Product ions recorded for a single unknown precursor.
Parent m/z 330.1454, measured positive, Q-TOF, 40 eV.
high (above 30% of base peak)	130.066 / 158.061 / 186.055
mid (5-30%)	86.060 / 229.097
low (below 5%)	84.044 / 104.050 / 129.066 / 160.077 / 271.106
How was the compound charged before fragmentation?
[M+H]+
Neutral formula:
C17H19N3O4
2D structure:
c1ccc(-c2nc(C)c(C(=O)N3CCOCC3CC(N)=O)o2)cc1
